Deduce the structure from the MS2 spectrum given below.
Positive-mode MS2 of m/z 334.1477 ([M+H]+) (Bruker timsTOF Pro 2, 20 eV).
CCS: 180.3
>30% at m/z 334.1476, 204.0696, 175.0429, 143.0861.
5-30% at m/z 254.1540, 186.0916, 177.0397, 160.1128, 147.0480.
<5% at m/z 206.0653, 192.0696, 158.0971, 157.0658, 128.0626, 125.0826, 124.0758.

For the [M+H]+ case the neutral comes to 334.1477 - 1.0073 = 333.1404 Da.
There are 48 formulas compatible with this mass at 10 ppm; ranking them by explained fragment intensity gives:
C16H17F2N5O +0.9 ppm, 100%
C9H25FN5O3PS +1.3 ppm, 98%
C18H23NO3S +1.7 ppm, 98%
C16H20FN5S -5.8 ppm, 98%
Fragment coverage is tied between C18H23NO3S and C16H17F2N5O; the assignment is C18H23NO3S (+1.7 ppm, RDBE 8).
Product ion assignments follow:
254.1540 C17H20NO+, loss of CH4O2S
204.0696 C8H14NO3S+, loss of C10H10
186.0916 C12H12NO+, loss of C6H12O2S
175.0429 C7H11O3S+, loss of C11H13N
160.1128 C11H14N+, loss of C7H10O3S
147.0480 C6H11O2S+, loss of C12H13NO
143.0861 C11H11+, loss of C7H13NO3S
Cleavage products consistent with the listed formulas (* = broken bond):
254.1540 *CC1(CC(=O)N2CC=C(c3ccccc3)CC2)CC1
186.0916 *C(=O)N1CC=C(c2ccccc2)CC1
175.0429 *C(=O)CC1(CS(C)(=O)=O)CC1
160.1128 *N1CC=C(c2ccccc2)CC1
Structure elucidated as C1CC(c2ccccc2)=CCN1C(=O)CC1(CS(C)(=O)=O)CC1; its formula is C18H23NO3S.
